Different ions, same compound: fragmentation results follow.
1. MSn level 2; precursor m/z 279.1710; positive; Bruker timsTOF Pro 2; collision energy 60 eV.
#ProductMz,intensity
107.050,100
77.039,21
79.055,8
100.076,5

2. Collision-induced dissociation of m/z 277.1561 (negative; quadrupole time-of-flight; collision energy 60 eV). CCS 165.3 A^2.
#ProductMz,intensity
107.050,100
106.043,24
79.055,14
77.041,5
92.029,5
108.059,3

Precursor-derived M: 278.1637 from 279.1710 as [M+H]+; 278.1634 from 277.1561 as [M-H]-.
Deduce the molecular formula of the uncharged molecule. C15H22N2O3. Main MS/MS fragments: from the [M+H]+ precursor, 107.050 C7H7O+; 100.076 C5H10NO+; 79.055 C6H7+; 77.039 C6H5+. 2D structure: O=C(Cc1cccc(O)c1)NCCCN1CCOCC1.
